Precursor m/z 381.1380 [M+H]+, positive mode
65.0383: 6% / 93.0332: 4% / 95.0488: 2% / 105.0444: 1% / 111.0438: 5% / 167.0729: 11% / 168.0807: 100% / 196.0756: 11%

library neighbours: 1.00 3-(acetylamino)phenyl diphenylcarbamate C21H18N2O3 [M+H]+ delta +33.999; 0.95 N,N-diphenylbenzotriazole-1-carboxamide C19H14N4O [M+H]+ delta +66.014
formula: C20H20N4O2S
name: 4-(piperidin-1-yl)-1,2,5-thiadiazol-3-yl diphenylcarbamate
smiles: O=C(Oc1nsnc1N1CCCCC1)N(c1ccccc1)c1ccccc1
instrument: Orbitrap ID-X
collision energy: NCE 60%
